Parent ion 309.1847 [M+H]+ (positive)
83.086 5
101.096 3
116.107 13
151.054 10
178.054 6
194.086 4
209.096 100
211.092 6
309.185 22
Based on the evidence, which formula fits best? C13H28N2O4S. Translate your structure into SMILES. CC1CN(S(=O)(=O)N(C)C(CO)C(C)(C)C)C(C)CO1. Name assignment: 2-{[(2,5-dimethylmorpholin-4-yl)sulfonyl](methyl)amino}-3,3-dimethylbutan-1-ol. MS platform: Bruker timsTOF Pro 2. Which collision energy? 20 eV. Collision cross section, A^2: 165.6.
